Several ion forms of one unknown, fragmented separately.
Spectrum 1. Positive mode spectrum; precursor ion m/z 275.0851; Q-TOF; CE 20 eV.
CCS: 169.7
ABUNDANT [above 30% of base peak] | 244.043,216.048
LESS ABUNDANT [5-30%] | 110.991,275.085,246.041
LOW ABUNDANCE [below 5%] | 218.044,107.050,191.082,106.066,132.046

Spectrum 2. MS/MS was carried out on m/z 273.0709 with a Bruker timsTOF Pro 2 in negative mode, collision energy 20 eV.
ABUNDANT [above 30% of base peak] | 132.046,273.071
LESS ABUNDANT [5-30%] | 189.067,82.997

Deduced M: 274.0778 from 275.0851 as [M+H]+, 274.0782 from 273.0709 as [M-H]-.
From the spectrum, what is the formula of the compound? C14H14N2O2S
Annotate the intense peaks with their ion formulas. from the [M-H]- precursor, 189.067 C10H9N2O2-; 132.046 C8H6NO-; 82.997 C4H3S-
Predicted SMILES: CNC(=O)Cc1ccc(NC(=O)c2cccs2)cc1
